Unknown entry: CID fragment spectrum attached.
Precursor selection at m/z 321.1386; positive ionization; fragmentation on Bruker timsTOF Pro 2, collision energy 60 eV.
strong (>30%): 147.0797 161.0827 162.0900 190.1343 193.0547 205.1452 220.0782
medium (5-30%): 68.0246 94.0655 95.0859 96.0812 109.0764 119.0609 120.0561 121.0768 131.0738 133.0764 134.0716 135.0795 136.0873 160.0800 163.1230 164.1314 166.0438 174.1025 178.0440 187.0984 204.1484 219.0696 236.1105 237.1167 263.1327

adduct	[M+H]+
formula	C15H20N4O2S
name	3-({6-butyl-5,7-dimethyl-[1,2,4]triazolo[1,5-a]pyrimidin-2-yl}sulfanyl)oxolan-2-one
smiles	CCCCc1c(C)nc2nc(SC3CCOC3=O)nn2c1C
